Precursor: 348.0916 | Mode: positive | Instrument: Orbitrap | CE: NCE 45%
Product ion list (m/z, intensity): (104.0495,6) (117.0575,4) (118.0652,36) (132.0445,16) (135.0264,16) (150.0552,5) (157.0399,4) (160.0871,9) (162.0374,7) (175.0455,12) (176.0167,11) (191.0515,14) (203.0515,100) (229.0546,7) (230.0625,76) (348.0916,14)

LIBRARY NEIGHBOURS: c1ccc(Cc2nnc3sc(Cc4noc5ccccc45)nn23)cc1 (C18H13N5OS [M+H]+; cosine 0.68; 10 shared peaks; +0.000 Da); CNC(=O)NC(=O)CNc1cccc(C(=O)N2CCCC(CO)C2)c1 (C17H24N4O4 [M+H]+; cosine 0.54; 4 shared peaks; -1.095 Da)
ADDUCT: [M+H]+
FORMULA: C18H13N5OS
FRAGMENTS: 229.0546 C11H9N4S+; 132.0445 C8H6NO+; 104.0495 C7H6N+
SMILES: Cc1cccc(-c2nnc3sc(Cc4noc5ccccc45)nn23)c1
